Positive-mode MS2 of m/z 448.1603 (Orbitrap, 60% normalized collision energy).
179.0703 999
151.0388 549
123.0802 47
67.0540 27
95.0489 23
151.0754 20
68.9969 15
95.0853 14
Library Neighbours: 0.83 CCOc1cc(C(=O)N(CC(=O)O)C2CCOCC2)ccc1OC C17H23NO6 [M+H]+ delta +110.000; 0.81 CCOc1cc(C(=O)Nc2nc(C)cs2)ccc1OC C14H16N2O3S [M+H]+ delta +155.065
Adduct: [M+H]+
Formula: C22H25NO9
Fragments: 179.0703 C10H11O3+, 151.0388 C8H7O3+, 123.0802 C8H11O+
Class: Depsides and depsidones
Smiles: O(C(=O)c1c(C)c(C)c(O)c(C)c1O)c1cc(C)c(C(=O)NC(C(=O)O)C(C)O)c(O)c1
